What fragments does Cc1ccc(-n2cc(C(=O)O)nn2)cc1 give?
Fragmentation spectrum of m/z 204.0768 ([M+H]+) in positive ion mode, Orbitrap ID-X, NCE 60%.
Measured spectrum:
Tall (above 30% of base peak): 91.054 [C7H7+],95.049,103.054,117.057,130.065
Medium (5-30%): 65.038,68.997,77.038 [C6H5+],79.054 [C6H7+],90.046 [C7H6+],93.057,102.046,104.049,105.044,109.064,118.065
